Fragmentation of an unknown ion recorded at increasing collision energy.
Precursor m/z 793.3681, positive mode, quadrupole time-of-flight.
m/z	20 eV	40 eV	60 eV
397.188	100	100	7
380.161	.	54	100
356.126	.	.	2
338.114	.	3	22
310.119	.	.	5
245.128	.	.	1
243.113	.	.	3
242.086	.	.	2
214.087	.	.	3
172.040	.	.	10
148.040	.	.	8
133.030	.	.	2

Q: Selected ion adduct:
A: [2M+H]+
Q: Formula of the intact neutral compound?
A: C21H24N4O4
Q: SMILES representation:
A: n1oc(C(=O)N2CC3CN(C(=O)c4cccc(C(N)=O)c4)CC3C2)cc1C(C)C
Q: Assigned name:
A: 3-[(3aR,6aS)-5-[3-(propan-2-yl)-1,2-oxazole-5-carbonyl]-octahydropyrrolo[3,4-c]pyrrole-2-carbonyl]benzamide
